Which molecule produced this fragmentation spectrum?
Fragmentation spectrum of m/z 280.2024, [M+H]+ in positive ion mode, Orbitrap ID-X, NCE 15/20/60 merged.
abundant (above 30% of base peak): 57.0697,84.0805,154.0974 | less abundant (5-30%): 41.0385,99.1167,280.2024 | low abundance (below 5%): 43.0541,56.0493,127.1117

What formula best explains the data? C15H25N3O2. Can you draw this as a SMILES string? c1nc(C2CCCCN2C(=O)C(CCC)C(C)C)no1.
